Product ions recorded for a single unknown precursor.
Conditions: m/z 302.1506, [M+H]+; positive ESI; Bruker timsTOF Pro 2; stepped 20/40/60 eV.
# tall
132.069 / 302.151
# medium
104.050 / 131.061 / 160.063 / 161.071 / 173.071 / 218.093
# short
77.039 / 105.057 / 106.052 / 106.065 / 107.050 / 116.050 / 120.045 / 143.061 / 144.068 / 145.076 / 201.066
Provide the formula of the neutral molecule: C16H19N3O3. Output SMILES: O=C(COc1cccc(-n2ccnc2)c1)NC1CCOCC1.
